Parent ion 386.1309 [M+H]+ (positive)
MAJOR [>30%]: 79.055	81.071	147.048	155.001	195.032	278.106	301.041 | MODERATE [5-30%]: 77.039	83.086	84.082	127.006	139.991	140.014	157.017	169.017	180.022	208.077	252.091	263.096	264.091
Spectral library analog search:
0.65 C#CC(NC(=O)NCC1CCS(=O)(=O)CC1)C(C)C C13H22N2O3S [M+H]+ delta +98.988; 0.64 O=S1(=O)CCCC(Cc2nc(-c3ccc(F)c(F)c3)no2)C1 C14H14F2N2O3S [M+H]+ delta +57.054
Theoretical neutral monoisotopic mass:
385.1227
Formula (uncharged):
C17H24ClN3O3S
Molecular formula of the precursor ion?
C17H25ClN3O3S+
Exercise: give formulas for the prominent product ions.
155.001 C6H4ClN2O+, 147.048 C6H11O2S+, 81.071 C6H9+
Annotated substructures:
amide; sulfone; pyridine; piperidine; aryl chloride
What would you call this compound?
3-({[3-chloro-5-(piperidine-1-carbonyl)pyridin-2-yl]amino}methyl)-1lambda6-thiane-1,1-dione
Top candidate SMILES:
O=C(c1cnc(NCC2CCCS(=O)(=O)C2)c(Cl)c1)N1CCCCC1
Instrument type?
Bruker timsTOF Pro 2
Which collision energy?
60 eV
Collision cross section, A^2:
194.7
